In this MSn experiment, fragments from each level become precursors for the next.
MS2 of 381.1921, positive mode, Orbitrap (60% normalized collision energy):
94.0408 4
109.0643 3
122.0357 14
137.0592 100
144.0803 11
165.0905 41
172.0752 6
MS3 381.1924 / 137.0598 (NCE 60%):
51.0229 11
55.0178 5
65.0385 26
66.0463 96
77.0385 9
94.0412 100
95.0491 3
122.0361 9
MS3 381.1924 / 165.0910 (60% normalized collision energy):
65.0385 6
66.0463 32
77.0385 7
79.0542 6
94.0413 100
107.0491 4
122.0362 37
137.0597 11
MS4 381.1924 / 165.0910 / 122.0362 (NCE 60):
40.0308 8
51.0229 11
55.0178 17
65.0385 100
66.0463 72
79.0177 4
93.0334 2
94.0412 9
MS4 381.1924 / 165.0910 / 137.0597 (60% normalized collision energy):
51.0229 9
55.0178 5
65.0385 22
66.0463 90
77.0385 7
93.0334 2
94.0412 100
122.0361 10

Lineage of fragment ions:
C21H25N4O3+, minus C13H16N4O gives C8H9O2+
C21H25N4O3+, minus C11H12N4O gives C10H13O2+, minus C3H7 gives C7H6O2+
C21H25N4O3+, minus C11H12N4O gives C10H13O2+, minus C2H4 gives C8H9O2+
Ionized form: [M+H]+
Which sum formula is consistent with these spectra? C21H24N4O3
Report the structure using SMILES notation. CCOc1cc(CNC(=O)c2cn(-c3ccc(C)c(C)c3)nn2)ccc1OC
